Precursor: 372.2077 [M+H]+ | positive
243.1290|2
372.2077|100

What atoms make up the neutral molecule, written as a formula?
C21H26FN3O2
What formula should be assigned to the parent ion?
C21H27FN3O2+
Double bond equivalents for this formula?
10
What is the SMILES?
C1CC1CNC(=O)C1CCCN(c2cc(COC)nc3ccc(F)cc23)C1
Instrument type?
Orbitrap ID-X
CE:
NCE 20%
